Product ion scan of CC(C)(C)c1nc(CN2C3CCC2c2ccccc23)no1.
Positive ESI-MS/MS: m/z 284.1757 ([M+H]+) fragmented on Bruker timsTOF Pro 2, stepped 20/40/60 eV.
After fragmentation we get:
- 30-100%: 128.063 [C10H8+]	129.071 [C10H9+]
- 5-30%: 127.055 [C10H7+]	156.114 [C7H14N3O+]
- 0-5%: 284.177 [C17H22N3O+]
CCS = 173.3
